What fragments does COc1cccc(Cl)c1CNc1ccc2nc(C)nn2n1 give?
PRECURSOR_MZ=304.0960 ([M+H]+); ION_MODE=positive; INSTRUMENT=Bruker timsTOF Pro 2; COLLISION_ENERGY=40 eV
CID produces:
[89.039, 7%] [C7H5+],[91.055, 11%] [C7H7+],[125.016, 100%] [C7H6Cl+],[127.032, 23%] [C7H8Cl+],[135.067, 99%] [C6H7N4+],[149.070, 29%],[155.014, 17%],[155.027, 31%] [C8H8ClO+],[170.037, 5%] [C8H9ClNO+],[203.038, 12%],[254.103, 5%] [C13H12N5O+],[304.096, 14%] [C14H15ClN5O+]
